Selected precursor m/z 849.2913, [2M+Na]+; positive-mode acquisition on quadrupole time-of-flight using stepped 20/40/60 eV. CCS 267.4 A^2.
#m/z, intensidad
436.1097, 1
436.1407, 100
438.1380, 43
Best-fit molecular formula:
C22H24ClN3O3
